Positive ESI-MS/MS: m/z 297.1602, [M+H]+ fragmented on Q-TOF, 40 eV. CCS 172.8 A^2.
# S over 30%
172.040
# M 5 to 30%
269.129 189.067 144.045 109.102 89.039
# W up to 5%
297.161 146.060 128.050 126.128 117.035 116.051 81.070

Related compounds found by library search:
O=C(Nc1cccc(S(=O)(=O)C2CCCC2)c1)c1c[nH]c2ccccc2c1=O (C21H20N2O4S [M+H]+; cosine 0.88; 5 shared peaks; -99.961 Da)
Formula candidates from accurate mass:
C18H20N2O2 (+1.5 ppm), C16H25O3P (-4.1 ppm), C13H21ClN6 (+4.4 ppm); 25 CHNOPSFCl formulas within 10 ppm
Empirical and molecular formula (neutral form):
C18H20N2O2
What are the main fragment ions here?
269.129 C16H17N2O2+; 189.067 C10H9N2O2+; 172.040 C10H6NO2+; 144.045 C9H6NO+; 109.102 C8H13+
Substructure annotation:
amide; benzene ring; pyridine
What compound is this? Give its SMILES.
O=C(NCC1(C2CC2)CCC1)c1c[nH]c(=O)c2ccccc12
